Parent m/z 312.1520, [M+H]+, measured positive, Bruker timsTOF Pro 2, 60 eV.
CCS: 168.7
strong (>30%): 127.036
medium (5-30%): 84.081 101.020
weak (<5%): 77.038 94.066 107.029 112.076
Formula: C15H19F2N3O2
Groups: amide, urea, benzene ring, piperidine, aryl fluoride
Smiles: Fc1ccc(CNC(=O)C2CCN(C(=O)NC)CC2)c(F)c1
Name: N4-[(2,4-difluorophenyl)methyl]-N1-methylpiperidine-1,4-dicarboxamide
